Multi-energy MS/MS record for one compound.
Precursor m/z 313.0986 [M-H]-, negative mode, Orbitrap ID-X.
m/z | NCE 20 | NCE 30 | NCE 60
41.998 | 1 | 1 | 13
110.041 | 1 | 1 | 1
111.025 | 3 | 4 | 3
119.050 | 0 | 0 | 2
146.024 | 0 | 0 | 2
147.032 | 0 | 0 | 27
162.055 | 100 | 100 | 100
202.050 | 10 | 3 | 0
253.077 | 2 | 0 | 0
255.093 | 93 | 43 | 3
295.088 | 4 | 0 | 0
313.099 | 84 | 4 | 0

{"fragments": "255.093 C15H12FN2O-; 202.050 C11H8NO3-; 162.055 C9H8NO2-; 147.032 C8H5NO2-; 41.998 CNO-", "formula": "C17H15FN2O3", "smiles": "c12c(OCC(=O)Nc3ccc(F)cc3)cccc1C(=O)NCC2"}
